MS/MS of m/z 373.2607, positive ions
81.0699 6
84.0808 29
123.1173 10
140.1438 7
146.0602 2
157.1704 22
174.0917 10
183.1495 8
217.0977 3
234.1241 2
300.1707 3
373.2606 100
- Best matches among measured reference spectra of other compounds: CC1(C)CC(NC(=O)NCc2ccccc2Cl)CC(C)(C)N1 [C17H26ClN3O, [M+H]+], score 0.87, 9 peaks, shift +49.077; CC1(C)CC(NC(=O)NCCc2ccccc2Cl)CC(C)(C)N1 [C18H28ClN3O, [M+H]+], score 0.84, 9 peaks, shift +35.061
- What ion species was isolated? [M+H]+
- So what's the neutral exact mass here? 372.2525
- Composition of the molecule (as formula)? C21H32N4O2
- Top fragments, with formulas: 183.1495 C10H19N2O+; 174.0917 C11H12NO+; 157.1704 C9H21N2+; 123.1173 C9H15+; 84.0808 C5H10N+
- What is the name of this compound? N-[3-({[(2,2,6,6-tetramethylpiperidin-4-yl)carbamoyl]amino}methyl)phenyl]cyclopropanecarboxamide
- Structure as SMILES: CC1(C)CC(NC(=O)NCc2cccc(NC(=O)C3CC3)c2)CC(C)(C)N1
- Instrument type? Bruker timsTOF Pro 2
- Collision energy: 20/40/60 eV combined
- Collision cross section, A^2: 184.7
